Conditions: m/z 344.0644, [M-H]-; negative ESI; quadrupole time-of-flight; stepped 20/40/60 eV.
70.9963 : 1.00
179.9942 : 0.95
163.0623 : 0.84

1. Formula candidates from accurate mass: C15H15N5OS2 (-0.4 ppm), C20H9F2N3O (+0.9 ppm), C10H19NO10S (-3.7 ppm), C9H17F2N5O3S2 (-7.0 ppm); 95 CHNOPSFCl formulas within 10 ppm
2. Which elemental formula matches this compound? C15H15N5OS2
3. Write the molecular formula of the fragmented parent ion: C15H14N5OS2-
4. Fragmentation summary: 179.9942 C8H6NS2-, 163.0623 C7H7N4O-
5. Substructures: amide, thiophene, thiazole, pyrimidine
6. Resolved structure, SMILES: Cc1nc(-c2ccsc2)sc1C(=O)NCCNc1ncccn1
